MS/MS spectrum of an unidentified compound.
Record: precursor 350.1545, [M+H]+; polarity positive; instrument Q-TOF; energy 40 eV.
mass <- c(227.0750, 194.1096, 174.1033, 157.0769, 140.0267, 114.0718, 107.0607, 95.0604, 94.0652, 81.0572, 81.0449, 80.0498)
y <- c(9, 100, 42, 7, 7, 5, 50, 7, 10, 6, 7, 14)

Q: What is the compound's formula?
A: C17H21ClFN5
Q: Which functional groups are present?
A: tertiary amine; pyridine; pyrrolidine; pyrimidine; aryl chloride
Q: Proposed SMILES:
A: CN(Cc1ccc(Cl)cn1)CC1CC(F)CN1Cc1ncccn1
